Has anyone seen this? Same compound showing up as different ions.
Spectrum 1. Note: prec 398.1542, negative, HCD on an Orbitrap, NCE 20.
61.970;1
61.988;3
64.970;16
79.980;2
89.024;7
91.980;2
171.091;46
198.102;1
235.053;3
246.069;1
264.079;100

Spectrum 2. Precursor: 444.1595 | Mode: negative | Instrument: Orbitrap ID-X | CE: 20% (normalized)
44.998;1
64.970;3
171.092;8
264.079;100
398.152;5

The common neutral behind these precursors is 399.1615 from 398.1542 as [M-H]-; 399.1613 from 444.1595 as [M+HCOO]-.
{"formula": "C21H25N3O3S", "smiles": "COc1ccc(CCS(=O)(=O)NCCc2ccc(-c3ccnn3C)cc2)cc1", "name": "2-(4-methoxyphenyl)-N-{2-[4-(1-methyl-1H-pyrazol-5-yl)phenyl]ethyl}ethane-1-sulfonamide"}
